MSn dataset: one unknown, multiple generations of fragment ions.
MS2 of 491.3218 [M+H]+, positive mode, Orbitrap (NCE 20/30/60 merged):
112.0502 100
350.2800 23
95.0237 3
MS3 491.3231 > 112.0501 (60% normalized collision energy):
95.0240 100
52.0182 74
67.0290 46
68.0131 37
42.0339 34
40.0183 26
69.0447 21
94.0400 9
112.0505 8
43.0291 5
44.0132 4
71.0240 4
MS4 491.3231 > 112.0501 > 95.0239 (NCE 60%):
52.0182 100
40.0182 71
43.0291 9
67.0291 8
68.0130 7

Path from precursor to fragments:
C26H43N4O5+ -(C22H37NO4)-> C4H6N3O+ -(H3N)-> C4H3N2O+
FORMULA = C26H42N4O5
NAME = Sapacitabine
SMILES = C(CCCCCCCCCCCCC)CC(=O)Nc1ccn(C2OC(CO)C(O)C2C#N)c(=O)n1
